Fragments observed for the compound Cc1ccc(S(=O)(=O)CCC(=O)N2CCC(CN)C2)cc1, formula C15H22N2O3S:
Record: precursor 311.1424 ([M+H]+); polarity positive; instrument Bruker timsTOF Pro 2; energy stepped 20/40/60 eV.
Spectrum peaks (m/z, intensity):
strong (>30%): 139.0216 [C7H7OS+] 155.1180 [C8H15N2O+] 160.0764 311.1429 [C15H23N2O3S+]
medium (5-30%): 77.0382 [C6H5+] 84.0809 [C5H10N+] 91.0542 [C7H7+] 101.1077 [C5H13N2+] 111.0261 [C6H7S+] 188.0711
weak (<5%): 82.0650 [C5H8N+] 119.0504 [C8H7O+] 126.0919 [C7H12NO+] 132.0447 137.1080 [C8H13N2+] 138.0904 [C8H12NO+]
